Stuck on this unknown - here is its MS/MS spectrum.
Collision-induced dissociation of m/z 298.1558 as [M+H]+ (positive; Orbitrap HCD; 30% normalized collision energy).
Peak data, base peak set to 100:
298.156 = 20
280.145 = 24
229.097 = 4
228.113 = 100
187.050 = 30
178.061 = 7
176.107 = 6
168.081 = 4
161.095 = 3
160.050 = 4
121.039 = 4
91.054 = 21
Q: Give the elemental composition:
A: C17H19N3O2
Q: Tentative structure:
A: CC(C)C(=O)Nc1cc(C(=O)NCc2ccccc2)ccn1
